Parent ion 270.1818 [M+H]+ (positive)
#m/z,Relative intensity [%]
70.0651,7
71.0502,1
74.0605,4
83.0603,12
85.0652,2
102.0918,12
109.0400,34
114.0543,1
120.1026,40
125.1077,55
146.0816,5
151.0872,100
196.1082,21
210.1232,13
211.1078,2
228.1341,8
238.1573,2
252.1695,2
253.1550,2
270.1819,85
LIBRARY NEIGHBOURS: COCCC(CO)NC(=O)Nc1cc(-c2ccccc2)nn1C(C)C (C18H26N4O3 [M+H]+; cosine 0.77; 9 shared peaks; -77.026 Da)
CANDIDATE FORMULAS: C13H23N3O3 (+2.2 ppm), C11H25F2N3S (+3.0 ppm), C11H20FN7 (-7.1 ppm), C13H23F4N (-7.9 ppm); 8 CHNOPSFCl formulas within 10 ppm
FORMULA: C13H23N3O3
SMILES: n1cc(C(=O)NC(CO)CCOC)c(C)n1C(C)C
NAME: N-(1-hydroxy-4-methoxybutan-2-yl)-5-methyl-1-(propan-2-yl)-1H-pyrazole-4-carboxamide
INSTRUMENT: Bruker timsTOF Pro 2
COLLISION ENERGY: 20 eV
CCS: 167.5
